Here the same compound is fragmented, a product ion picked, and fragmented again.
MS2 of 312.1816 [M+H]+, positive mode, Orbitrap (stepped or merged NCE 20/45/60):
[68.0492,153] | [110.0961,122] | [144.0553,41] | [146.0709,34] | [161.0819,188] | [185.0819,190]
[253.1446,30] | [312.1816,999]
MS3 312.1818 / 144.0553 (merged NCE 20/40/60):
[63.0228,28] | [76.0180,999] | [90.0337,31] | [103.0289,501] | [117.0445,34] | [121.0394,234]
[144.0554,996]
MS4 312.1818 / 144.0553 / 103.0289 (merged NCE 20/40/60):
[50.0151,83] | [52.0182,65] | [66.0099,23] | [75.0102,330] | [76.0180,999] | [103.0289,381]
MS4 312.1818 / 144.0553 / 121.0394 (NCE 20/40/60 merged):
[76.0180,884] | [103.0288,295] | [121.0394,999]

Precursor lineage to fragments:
C17H22N5O+, minus C9H16N2O gives C8H6N3+, minus C2H3N gives C6H3N2+
Chemical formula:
C17H21N5O
What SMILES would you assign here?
CC(=O)N1CC2CC(C)N(c3nc(C)nc4cnccc34)C2C1
Name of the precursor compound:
1-(2-methyl-1-{2-methylpyrido[3,4-d]pyrimidin-4-yl}-octahydropyrrolo[2,3-c]pyrrol-5-yl)ethan-1-one
